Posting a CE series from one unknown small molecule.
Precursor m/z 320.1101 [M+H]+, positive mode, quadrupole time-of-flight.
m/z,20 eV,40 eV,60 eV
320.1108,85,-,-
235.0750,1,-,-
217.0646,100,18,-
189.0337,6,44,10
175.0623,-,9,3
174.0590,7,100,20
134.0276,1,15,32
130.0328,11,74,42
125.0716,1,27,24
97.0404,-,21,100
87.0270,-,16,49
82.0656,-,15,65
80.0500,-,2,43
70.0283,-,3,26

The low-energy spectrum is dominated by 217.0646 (C8H13N2O3S+), the high-energy spectrum by 97.0404 (C4H5N2O+).
Question: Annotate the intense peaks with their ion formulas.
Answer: 217.0646 C8H13N2O3S+, 189.0337 C6H9N2O3S+, 174.0590 C7H12NO2S+, 134.0276 C4H8NO2S+, 130.0328 C5H8NOS+, 125.0716 C6H9N2O+, 97.0404 C4H5N2O+, 87.0270 C4H7S+
Question: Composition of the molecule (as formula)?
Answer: C12H21N3O3S2
Question: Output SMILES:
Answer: O=C(N1CCSCC1)N1CCC(N2CCCS2(=O)=O)C1
